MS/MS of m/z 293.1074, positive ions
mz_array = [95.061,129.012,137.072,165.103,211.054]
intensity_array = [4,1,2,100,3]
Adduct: [M+H]+
Formula: C13H16N4O2S
Fragments: 211.054 C9H11N2O2S+; 165.103 C9H13N2O+; 95.061 C5H7N2+
Rdbe: 8
Smiles: Cn1cc(C2OCCCC2NC(=O)c2cscn2)cn1
Instrument: Bruker timsTOF Pro 2
Collision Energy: 20 eV
Ccs: 166.3
